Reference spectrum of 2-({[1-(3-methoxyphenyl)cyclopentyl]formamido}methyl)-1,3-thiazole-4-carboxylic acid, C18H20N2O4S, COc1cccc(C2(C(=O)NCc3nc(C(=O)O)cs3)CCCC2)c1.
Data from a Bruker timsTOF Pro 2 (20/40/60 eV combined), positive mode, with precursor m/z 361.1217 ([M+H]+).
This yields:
Tall	175.112 [C12H15O+]; 121.065 [C8H9O+]
Medium	91.054 [C7H7+]; 159.023 [C5H7N2O2S+]; 67.054 [C5H7+]
Short	361.123 [C18H21N2O4S+]; 141.012 [C5H5N2OS+]; 77.039 [C6H5+]
Collision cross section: 186.2
